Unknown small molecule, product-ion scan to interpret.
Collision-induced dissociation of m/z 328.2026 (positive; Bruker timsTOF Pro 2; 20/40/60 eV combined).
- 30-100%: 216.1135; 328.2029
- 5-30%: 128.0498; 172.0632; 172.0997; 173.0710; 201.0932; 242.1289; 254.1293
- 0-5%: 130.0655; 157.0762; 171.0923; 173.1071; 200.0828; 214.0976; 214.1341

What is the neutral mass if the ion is [M+H]+? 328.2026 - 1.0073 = 327.1953 Da.
Neutral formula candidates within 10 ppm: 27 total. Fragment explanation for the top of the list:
C19H25N3O2 +2.0 ppm, 94%
C9H23F2N9O2 +3.2 ppm, 66%
C14H26ClN7 +4.6 ppm, 60%
C17H24F3N3 +9.4 ppm, 58%
Note: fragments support C19H25N3O2 best. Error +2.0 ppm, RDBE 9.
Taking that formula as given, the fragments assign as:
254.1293 C15H16N3O+, loss of C4H10O
242.1289 C14H16N3O+, loss of C5H10O
216.1135 C12H14N3O+, loss of C7H12O
173.0710 C10H9N2O+, loss of C9H17NO
172.0997 C11H12N2+, loss of C8H14NO2
172.0632 C10H8N2O+, loss of C9H18NO
128.0498 C9H6N+, loss of C10H20N2O2
Match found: C19H25N3O2 / CN(C)c1cc(C(=O)NC2CCOC(C)(C)C2)c2ccccc2n1
